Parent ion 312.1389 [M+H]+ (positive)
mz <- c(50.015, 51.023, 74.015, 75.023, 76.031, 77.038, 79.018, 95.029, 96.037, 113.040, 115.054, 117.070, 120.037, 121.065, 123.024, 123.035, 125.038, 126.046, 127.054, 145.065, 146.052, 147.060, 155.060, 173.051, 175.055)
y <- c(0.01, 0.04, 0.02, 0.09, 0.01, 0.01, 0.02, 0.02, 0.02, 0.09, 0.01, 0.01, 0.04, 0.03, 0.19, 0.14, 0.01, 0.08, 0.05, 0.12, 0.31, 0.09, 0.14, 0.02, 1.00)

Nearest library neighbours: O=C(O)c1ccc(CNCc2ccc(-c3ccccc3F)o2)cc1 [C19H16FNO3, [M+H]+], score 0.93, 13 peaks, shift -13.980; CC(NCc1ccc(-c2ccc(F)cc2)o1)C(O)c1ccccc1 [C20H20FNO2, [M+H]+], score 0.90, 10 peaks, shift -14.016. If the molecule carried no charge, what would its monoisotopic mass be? 311.1322. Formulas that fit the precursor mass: C9H16F3N7O2 (-0.4 ppm), C12H26NO4PS (-1.3 ppm), C19H18FNO2 (-1.7 ppm), C12H23F2N3S2 (+4.7 ppm); 18 CHNOPSFCl formulas within 5 ppm. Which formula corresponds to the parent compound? C19H18FNO2. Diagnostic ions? 121.065 = methoxybenzyl. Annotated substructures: methoxy, secondary amine, benzene ring, furan, aryl fluoride. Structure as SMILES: COc1ccc(CNCc2ccc(-c3ccc(F)cc3)o2)cc1. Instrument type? Orbitrap ID-X, MSn scans merged into one pseudo-MS2. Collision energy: NCE 15/20/40/60 merged.
